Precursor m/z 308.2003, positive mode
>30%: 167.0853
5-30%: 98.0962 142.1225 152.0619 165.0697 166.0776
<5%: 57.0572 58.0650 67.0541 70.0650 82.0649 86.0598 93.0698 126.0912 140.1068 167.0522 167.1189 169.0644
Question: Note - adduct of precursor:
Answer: [M+H]+
Question: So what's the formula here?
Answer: C21H25NO
Question: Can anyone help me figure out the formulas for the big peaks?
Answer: 167.0853 C13H11+; 165.0697 C13H9+; 142.1225 C8H16NO+
Question: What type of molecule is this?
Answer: Benzenoids > Benzene and substituted derivatives > Diphenylmethanes
Question: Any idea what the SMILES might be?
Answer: CN1C2CCC1CC(OC(c1ccccc1)c1ccccc1)C2
Question: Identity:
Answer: benztropine
Question: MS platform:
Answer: Orbitrap ID-X
Question: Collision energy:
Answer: NCE 60%
